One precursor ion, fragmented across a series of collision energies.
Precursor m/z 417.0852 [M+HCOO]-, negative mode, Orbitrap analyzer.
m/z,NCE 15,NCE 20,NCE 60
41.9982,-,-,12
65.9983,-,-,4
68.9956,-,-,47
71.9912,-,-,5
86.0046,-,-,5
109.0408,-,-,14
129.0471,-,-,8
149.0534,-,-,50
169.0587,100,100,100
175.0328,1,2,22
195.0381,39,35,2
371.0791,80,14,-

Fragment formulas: 371.0791 C15H14F3N4O2S-; 175.0328 C6H5F2N2O2-; 149.0534 C5H7F2N2O-; 109.0408 C5H5N2O-; 68.9956 CF3-; 41.9982 CNO-. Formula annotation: C15H15F3N4O2S. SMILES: O=C(Nc1csnc1-c1ccccc1)NC(C)C(=O)NCC(F)(F)F.
